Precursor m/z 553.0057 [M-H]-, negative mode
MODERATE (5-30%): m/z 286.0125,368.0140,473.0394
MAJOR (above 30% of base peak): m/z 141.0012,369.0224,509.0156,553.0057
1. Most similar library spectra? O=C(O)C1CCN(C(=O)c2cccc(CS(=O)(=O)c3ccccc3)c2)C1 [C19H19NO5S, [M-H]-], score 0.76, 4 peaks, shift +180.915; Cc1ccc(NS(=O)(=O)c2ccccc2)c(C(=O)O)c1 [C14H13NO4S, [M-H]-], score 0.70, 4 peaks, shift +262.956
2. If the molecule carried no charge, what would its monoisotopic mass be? 554.0138
3. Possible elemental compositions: C15H8F5N8O8P (+1.2 ppm), C21H8ClFN8O8 (-1.4 ppm), C21H13ClF6N2O5S (-1.5 ppm); 417 CHNOPSFCl formulas within 5 ppm
4. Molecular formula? C21H13ClF6N2O5S
5. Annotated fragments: 509.0156 C20H12ClF6N2O3S-; 473.0394 C20H11F6N2O3S-; 141.0012 C6H5O2S-
6. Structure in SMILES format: c1cc(CN(c2ncc(C(F)(F)F)cc2Cl)S(=O)(=O)c2ccc(C(=O)O)cc2)ccc1OC(F)(F)F
7. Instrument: Orbitrap ID-X
8. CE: NCE 20
